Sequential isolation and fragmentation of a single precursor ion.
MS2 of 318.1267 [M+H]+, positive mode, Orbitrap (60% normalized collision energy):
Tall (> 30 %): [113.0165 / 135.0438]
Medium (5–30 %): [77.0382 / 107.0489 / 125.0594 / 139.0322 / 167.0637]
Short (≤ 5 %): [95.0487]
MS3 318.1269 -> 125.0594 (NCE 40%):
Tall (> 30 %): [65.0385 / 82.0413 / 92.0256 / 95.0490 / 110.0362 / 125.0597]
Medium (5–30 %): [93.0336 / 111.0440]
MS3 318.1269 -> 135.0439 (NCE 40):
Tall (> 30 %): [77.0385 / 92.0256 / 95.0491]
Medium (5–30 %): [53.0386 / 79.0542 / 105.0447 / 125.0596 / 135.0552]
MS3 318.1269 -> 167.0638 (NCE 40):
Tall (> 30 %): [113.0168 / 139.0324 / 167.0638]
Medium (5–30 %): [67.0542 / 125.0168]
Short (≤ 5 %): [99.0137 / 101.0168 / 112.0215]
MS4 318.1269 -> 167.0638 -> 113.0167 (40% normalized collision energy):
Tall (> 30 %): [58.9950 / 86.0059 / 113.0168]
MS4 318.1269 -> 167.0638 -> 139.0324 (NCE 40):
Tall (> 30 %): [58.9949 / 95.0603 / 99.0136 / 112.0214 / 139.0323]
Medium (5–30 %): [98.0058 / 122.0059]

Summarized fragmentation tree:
C16H20N3O2S+ -(C8H13N3S)-> C8H7O2+
C16H20N3O2S+ -(C8H9NO2)-> C8H11N2S+ -(C4H6)-> C4H5N2S+
C16H20N3O2S+ -(C8H9NO2)-> C8H11N2S+ -(C2H4)-> C6H7N2S+
Proposed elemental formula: C16H19N3O2S
Compound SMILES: COc1cccc(C(=O)NCC2CCCN2c2nccs2)c1
